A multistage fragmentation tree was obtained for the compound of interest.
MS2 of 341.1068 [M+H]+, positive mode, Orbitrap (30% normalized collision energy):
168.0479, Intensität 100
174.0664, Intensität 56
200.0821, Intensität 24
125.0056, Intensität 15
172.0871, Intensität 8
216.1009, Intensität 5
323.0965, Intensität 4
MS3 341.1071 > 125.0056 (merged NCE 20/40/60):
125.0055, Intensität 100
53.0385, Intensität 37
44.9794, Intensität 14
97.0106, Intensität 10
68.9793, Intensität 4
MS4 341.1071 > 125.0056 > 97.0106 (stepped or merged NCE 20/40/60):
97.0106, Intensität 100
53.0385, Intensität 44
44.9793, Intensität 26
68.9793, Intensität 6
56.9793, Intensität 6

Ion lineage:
C17H17N4O2S+ -(C11H12N4O)-> C6H5OS+ -(CO)-> C5H5S+
Which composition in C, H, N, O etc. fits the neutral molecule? C17H16N4O2S. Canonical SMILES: Cc1csc(C(=O)NCCn2ccn3nc(-c4ccco4)cc23)c1.
